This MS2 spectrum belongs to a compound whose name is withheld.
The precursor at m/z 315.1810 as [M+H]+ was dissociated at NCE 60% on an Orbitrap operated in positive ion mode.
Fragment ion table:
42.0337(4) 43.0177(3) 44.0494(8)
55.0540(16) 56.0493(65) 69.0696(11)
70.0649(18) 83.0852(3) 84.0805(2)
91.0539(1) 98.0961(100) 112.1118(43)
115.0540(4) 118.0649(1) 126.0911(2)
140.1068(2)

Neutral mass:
314.1743
Calculated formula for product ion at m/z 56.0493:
C3H6N+
Seeing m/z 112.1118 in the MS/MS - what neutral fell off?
C10H9N3O2
Deduce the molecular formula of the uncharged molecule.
C17H22N4O2
Unsaturation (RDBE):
9
What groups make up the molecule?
amide, alcohol, benzene ring, piperidine
Give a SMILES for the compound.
CC1CCN(C(=O)Cn2cc(C(O)c3ccccc3)nn2)CC1
